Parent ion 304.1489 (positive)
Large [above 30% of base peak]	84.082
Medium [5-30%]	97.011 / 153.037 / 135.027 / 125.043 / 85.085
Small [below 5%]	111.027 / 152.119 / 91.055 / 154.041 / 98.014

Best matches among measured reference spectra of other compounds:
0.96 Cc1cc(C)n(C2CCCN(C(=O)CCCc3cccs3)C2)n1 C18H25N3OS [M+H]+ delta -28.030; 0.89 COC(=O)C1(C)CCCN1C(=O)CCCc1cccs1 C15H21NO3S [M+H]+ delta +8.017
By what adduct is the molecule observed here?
[M+H]+
Possible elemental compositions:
C14H26NO2PS (-1.9 ppm), C15H26ClNOS (-2.4 ppm), C16H21N3OS (+3.6 ppm), C10H21ClF3N5 (-7.0 ppm); 29 CHNOPSFCl formulas within 10 ppm
Determine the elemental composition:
C16H21N3OS
Formula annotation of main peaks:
153.037 C8H9OS+; 135.027 C8H7S+; 125.043 C7H9S+; 97.011 C5H5S+; 84.082 C5H10N+
Are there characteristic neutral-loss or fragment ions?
84.082 = tetrahydropyridinium (piperidine type)
Count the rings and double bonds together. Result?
8
Suggested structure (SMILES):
O=C(CCCc1cccs1)N1CCCC(n2cccn2)C1
Which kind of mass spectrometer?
Bruker timsTOF Pro 2
Which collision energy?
40 eV
CCS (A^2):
167.8
